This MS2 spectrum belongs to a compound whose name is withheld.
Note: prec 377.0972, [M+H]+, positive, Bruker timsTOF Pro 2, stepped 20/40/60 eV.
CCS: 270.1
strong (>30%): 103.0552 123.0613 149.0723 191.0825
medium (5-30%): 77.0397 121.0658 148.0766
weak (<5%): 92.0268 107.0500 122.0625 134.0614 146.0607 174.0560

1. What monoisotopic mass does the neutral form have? 376.0893
2. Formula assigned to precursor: C18H18FN2O4S+
3. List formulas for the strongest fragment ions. 123.0613 C8H8F+
4. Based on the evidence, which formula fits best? C18H17FN2O4S
5. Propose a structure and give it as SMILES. COc1ccc(-c2noc(CS(=O)(=O)C(C)c3ccccc3F)n2)cc1
